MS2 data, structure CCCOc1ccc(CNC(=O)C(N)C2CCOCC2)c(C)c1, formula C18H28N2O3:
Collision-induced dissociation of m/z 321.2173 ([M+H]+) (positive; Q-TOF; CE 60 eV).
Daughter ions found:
DOMINANT (> 30 %) at m/z 121.066.
INTERMEDIATE (5–30 %) at m/z 77.039, 91.055.
MINOR (≤ 5 %) at m/z 103.055, 93.070.
